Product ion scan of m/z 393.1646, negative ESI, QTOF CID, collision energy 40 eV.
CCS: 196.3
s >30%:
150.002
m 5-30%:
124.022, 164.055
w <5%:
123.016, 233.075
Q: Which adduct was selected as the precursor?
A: [M-H]-
Q: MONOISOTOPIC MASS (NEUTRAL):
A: 394.1715
Q: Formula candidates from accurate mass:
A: C23H23F5 (-0.3 ppm), C21H20F2N6 (+0.3 ppm), C23H26N2O2S (+1.0 ppm), C18H24ClFN6O (+8.8 ppm); 111 CHNOPSFCl formulas within 10 ppm
Q: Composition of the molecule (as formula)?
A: C23H26N2O2S
Q: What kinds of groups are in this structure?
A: amide; thioether; benzene ring; piperidine
Q: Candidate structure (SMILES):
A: C=CCSc1ccccc1NC(=O)C1CCCN(C(=O)c2ccc(C)cc2)C1
